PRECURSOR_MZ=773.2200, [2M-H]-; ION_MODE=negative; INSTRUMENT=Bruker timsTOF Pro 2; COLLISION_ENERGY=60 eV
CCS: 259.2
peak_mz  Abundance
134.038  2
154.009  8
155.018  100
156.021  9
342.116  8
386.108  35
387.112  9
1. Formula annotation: C20H21NO5S
2. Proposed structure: Cc1ccc(S(=O)(=O)Cc2ccc(C(=O)N3CCCC3C(=O)O)cc2)cc1
